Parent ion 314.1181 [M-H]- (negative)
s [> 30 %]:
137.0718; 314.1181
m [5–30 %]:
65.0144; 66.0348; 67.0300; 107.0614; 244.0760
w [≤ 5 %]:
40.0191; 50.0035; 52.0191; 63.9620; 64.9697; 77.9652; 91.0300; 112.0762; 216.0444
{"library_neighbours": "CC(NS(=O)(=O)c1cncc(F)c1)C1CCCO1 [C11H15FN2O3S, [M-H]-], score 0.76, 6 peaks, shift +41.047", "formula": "C13H21N3O4S", "groups": "alcohol; sulfonamide; pyrazole", "smiles": "O=S(=O)(NC1CCC(O)CC1)c1cnn(C2CCOC2)c1", "instrument": "Orbitrap ID-X, MSn scans merged into one pseudo-MS2", "collision_energy": "merged NCE 20/40/45/60"}
